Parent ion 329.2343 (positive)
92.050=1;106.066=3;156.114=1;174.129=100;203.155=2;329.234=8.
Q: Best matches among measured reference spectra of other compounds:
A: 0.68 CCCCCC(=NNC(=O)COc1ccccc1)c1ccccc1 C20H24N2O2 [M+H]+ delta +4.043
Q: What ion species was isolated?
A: [M+H]+
Q: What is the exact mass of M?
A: 328.2263
Q: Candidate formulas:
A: C19H28N4O (+2.2 ppm), C17H33N2O2P (-2.9 ppm), C12H25FN10 (+6.9 ppm); 13 CHNOPSFCl formulas within 10 ppm
Q: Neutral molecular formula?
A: C19H28N4O
Q: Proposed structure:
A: CC(C)Cc1noc(CNC(c2cccnc2)C2CCCCC2)n1
Q: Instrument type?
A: Bruker timsTOF Pro 2
Q: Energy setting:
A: 20 eV
Q: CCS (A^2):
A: 186.2
